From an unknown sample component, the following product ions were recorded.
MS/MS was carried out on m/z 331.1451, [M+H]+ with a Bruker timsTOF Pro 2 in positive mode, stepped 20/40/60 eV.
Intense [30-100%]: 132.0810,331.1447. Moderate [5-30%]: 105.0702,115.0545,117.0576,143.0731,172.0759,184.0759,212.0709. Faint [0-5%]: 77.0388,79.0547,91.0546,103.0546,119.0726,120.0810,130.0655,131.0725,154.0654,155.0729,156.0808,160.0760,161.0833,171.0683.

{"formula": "C21H18N2O2", "smiles": "O=C(COc1ccc(-c2ccccc2)nc1)N1CCc2ccccc21", "name": "1-(2,3-dihydro-1H-indol-1-yl)-2-[(6-phenylpyridin-3-yl)oxy]ethan-1-one"}
